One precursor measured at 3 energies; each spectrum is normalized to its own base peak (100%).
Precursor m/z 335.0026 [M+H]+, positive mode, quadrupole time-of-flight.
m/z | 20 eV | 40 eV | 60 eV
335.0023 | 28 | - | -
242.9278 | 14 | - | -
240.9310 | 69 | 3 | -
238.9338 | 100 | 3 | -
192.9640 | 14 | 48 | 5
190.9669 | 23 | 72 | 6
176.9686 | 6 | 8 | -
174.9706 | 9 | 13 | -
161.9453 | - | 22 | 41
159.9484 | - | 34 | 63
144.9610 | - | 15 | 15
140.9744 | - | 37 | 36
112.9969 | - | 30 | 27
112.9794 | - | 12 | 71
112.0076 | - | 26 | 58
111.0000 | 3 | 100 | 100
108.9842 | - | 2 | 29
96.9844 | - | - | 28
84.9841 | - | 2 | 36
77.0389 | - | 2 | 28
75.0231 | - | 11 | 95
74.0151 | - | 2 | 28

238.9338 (C7H5Cl2O3S+) rules the low-energy spectrum, and 111.0000 (C6H4Cl+) rules the high-energy one.
Formula: C12H12Cl2N2O3S
Smiles: COc1c(S(=O)(=O)n2nc(C)cc2C)ccc(Cl)c1Cl
